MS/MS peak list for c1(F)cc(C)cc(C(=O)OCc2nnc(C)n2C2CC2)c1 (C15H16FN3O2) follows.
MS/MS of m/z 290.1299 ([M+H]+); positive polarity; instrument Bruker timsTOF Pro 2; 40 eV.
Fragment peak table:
HIGH (over 30%) | 109.045; 136.087; 137.040
MID (5 to 30%) | 68.050; 78.034; 82.066
LOW (up to 5%) | 83.029
CCS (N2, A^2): 169.5
